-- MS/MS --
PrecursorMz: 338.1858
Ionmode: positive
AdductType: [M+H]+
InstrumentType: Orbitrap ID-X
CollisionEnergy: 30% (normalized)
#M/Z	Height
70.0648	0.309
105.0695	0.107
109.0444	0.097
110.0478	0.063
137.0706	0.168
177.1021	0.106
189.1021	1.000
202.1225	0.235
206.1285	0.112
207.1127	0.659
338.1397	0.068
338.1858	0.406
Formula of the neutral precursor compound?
C20H23N3O2
Present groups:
amide; benzene ring
SMILES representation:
Cc1ccccc1CC(=O)N1CC(Cn2nc(C3CC3)ccc2=O)C1
